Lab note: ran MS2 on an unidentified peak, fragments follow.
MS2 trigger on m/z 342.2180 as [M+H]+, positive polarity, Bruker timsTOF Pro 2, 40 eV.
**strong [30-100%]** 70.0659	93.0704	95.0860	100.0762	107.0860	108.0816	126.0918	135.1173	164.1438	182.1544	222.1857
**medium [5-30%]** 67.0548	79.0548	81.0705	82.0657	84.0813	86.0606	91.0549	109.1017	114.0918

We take [M+H]+, so the intact neutral weighs 342.2180 - 1.0073 = 341.2107 Da.
Even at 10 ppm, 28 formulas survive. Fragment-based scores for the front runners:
C20H27N3O2 +1.2 ppm, 100%
C17H28FN3O3 -2.2 ppm, 100%
C18H32NO3P -3.7 ppm, 100%
C19H32ClNO2 -4.2 ppm, 100%
Candidate C20H27N3O2 preferred (+1.2 ppm, RDBE 9); candidates such as C17H28FN3O3 achieve the same coverage only with more heteroatom kinds.
The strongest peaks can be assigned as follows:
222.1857 C14H24NO+, loss of C6H4N2O
182.1544 C11H20NO+, loss of C9H8N2O
135.1173 C10H15+, loss of C10H13N3O2
126.0918 C7H12NO+, loss of C13H16N2O
108.0816 C7H10N+, loss of C13H18N2O2
95.0860 C7H11+, loss of C13H17N3O2
93.0704 C7H9+, loss of C13H19N3O2
The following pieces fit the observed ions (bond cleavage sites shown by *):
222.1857 *C1CCN(CC2CCC3(CCCCC3)O2)C1
95.0860 *CC1(*)CCCCC1
93.0704 *CC1(*)CCCCC1
Conclusion: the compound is N#Cc1ccc(OC2CCN(CC3CCC4(CCCCC4)O3)C2)nc1, formula C20H27N3O2.
